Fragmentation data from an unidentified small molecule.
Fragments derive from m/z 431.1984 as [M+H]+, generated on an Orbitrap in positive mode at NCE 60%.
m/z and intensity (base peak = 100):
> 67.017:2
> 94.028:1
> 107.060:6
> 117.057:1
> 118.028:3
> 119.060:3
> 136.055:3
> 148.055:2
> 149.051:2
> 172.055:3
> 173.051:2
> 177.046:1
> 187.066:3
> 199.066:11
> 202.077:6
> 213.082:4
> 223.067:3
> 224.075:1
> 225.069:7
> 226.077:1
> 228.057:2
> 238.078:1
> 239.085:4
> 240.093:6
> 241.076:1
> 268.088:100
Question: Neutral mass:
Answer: 430.1917
Question: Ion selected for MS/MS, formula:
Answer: C24H24FN6O+
Question: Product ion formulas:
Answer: 268.088 C15H11FN3O+; 240.093 C14H11FN3+; 202.077 C11H9FN3+
Question: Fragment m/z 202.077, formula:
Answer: C11H9FN3+
Question: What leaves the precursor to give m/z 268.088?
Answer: C9H13N3
Question: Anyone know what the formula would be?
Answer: C24H23FN6O
Question: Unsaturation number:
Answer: 16
Question: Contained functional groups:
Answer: amide; aniline nitrogen; benzene ring; pyridine; piperazine; pyrazole; aryl fluoride
Question: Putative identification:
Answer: 1-[1-(4-FLUOROPHENYL)-3-METHYL-5-(1H-PYRROL-1-YL)-1H-PYRAZOLE-4-CARBONYL]-4-(PYRIDIN-2-YL)PIPERAZINE
Question: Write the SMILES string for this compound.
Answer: Cc1nn(-c2ccc(F)cc2)c(-n2cccc2)c1C(=O)N1CCN(c2ccccn2)CC1
